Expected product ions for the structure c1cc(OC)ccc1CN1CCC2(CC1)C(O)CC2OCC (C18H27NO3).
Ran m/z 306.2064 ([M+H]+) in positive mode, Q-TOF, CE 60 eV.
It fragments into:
peakList = [(121.065, 1.000, "C8H9O+"), (77.039, 0.214, "C6H5+"), (91.055, 0.197, "C7H7+"), (78.047, 0.187, "C6H6+"), (106.042, 0.051, "C7H6O+")]
Ion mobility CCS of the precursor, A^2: 175.0
